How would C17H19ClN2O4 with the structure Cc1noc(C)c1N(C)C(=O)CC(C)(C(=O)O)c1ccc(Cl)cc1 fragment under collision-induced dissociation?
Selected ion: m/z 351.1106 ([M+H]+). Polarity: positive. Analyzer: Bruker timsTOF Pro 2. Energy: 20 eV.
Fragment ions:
264.080 (999), 222.069 (566), 333.101 (245), 305.107 (170), 153.067 (86), 197.037 (38)
